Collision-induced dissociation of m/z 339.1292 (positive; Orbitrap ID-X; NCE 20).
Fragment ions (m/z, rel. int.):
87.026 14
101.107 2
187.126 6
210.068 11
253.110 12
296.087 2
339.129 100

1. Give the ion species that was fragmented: [M+H]+
2. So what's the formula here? C17H23ClN2OS
3. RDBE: 7
4. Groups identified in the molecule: amide; tertiary amine; thioether; benzene ring; aryl chloride
5. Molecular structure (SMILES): O=C(Cc1ccccc1Cl)N1CCCN(C2CCSC2)CC1
